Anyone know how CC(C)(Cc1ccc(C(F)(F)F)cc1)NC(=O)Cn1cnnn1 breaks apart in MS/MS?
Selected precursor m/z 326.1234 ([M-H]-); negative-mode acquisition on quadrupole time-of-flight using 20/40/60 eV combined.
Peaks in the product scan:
Ion m/z: 326.1229,298.0998,159.0413,98.0353,97.0405,80.0255
rel_int: 3,3,27,100,3,8
ann: C14H15F3N5O-,-,C8H6F3-,-,-,-
CCS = 191.6
